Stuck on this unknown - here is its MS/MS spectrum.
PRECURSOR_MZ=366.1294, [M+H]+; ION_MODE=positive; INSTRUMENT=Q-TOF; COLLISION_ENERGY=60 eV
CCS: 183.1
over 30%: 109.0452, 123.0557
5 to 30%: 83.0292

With [M+H]+ as the ion type, we get M = 366.1294 - 1.0073 = 365.1221.
Of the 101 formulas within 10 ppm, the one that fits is C17H20FN3O3S (+3.2 ppm, RDBE 9).
Interpreting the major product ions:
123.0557 C6H7N2O+, loss of C11H14FNO2S
109.0452 C7H6F+, loss of C10H15N3O3S; fluorobenzyl
The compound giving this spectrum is N-(1,1-dioxo-1lambda6-thiolan-3-yl)-N-[(2-fluorophenyl)methyl]-1,3-dimethyl-1H-pyrazole-5-carboxamide, C17H20FN3O3S, SMILES Cc1cc(C(=O)N(Cc2ccccc2F)C2CCS(=O)(=O)C2)n(C)n1.
